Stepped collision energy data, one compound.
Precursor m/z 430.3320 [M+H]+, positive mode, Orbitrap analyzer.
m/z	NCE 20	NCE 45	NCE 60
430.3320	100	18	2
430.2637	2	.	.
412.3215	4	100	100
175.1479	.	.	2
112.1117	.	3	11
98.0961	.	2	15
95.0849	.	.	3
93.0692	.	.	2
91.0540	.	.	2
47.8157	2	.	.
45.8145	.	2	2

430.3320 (C27H44NO3+) is most intense at low collision energy but is overtaken by 412.3215 (C27H42NO2+) at high collision energy.
fragments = 412.3215 C27H42NO2+; 112.1117 C7H14N+; 98.0961 C6H12N+
formula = C27H43NO3
class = Steroidal alkaloids
smiles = CC1CCC2N(C1)CC1C3CC4C(CC(=O)C5CC(O)CCC54C)C3CCC1C2(C)O
main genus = Fritillaria
